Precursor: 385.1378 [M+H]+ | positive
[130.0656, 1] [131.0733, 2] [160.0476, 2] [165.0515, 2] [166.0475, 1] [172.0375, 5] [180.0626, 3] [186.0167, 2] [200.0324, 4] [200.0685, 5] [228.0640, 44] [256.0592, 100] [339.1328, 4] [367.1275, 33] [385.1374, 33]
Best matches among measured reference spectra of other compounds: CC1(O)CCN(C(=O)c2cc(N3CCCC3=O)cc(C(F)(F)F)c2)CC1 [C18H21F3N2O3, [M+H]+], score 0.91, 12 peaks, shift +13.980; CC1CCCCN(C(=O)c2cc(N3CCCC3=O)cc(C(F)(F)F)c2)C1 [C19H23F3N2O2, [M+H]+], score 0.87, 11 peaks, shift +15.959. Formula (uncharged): C18H19F3N2O4. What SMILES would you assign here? O=C(O)C1CCCN(C(=O)c2cc(N3CCCC3=O)cc(C(F)(F)F)c2)C1. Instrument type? Bruker timsTOF Pro 2. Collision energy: stepped 20/40/60 eV. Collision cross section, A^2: 186.4.
